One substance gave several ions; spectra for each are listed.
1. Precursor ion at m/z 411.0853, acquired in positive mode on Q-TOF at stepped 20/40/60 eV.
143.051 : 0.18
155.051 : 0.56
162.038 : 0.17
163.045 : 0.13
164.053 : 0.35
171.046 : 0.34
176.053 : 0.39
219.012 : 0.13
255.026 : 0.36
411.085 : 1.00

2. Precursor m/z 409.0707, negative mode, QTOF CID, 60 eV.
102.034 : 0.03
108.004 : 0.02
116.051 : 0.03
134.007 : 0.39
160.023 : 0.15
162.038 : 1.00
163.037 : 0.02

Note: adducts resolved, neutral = 410.0780 from 411.0853 as [M+H]+; 410.0780 from 409.0707 as [M-H]-.
FORMULA	C18H19FN2O4S2
FRAGMENTS	from the [M+H]+ precursor, 176.053 C10H10NS+; 164.053 C9H10NS+; 162.038 C9H8NS+; 155.051 C8H8FO2+; 143.051 C7H8FO2+
SMILES	COc1cc(F)c(S(=O)(=O)NCC(C)c2nc3ccccc3s2)cc1OC
NAME	N-[2-(1,3-benzothiazol-2-yl)propyl]-2-fluoro-4,5-dimethoxybenzene-1-sulfonamide
